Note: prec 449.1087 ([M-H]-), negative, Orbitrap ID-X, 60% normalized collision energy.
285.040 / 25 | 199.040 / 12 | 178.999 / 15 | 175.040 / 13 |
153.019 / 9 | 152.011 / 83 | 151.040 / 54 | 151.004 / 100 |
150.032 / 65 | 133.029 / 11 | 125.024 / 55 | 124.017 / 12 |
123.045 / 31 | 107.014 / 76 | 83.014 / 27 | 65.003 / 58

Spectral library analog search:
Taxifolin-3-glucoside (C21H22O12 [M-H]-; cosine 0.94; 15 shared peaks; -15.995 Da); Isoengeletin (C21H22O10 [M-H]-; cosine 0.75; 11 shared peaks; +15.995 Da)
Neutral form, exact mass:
450.1162
Molecular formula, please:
C21H22O11
Any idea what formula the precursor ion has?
C21H21O11-
Calc. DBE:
11
Classification:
Phenylpropanoids and polyketides > Flavonoids > Flavonoid glycosides
Natural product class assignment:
Shikimates and Phenylpropanoids / Flavonoids / Dihydroflavonols
Known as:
Astilbin
Molecular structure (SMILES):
CC1OC(OC2C(=O)c3c(O)cc(O)cc3OC2c2ccc(O)c(O)c2)C(O)C(O)C1O
Source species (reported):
Smilax glabra, Vitis vinifera, Hypericum perforatum and 19 more
